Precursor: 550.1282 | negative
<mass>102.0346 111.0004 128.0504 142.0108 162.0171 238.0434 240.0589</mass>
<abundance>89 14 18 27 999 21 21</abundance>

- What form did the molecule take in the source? [M+Cl]-
- Formulas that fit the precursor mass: C27H25ClF3N3O2 (+0.1 ppm), C20H34ClNO10S (-0.8 ppm), C20H25ClF3N9S (-1.2 ppm), C15H28ClF5N7O3P (-2.3 ppm), C14H36Cl2N7O5PS (-4.9 ppm); 207 CHNOPSFCl formulas within 5 ppm
- Proposed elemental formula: C27H25ClF3N3O2
- Major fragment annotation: 162.0171 C6H3F3NO-; 102.0346 C7H4N-
- Chemical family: Phenylpropanoids and polyketides / Stilbenes
- SMILES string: CC(NC(=O)C(C)(C)Oc1ccc(C(F)(F)F)cn1)C(Cc1ccc(Cl)cc1)c1cccc(C#N)c1
- Instrument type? Orbitrap ID-X
- Collision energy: 60% (normalized)
